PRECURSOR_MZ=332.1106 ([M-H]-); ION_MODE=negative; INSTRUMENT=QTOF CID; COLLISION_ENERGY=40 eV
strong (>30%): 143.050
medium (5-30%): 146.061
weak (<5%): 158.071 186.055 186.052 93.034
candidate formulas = C18H17F2NO3 (+0.7 ppm), C10H21F2N3O5S (+2.6 ppm), C12H22ClF2NO5 (+7.3 ppm), C24H15NO (+7.5 ppm); 61 CHNOPSFCl formulas within 10 ppm
formula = C18H17F2NO3
fragments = 186.055 C11H8NO2-, 146.061 C9H8NO-, 143.050 C10H7O-
groups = amide; phenol; benzene ring
smiles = O=C(NCc1ccc(O)cc1)C1Cc2ccccc2OC1C(F)F
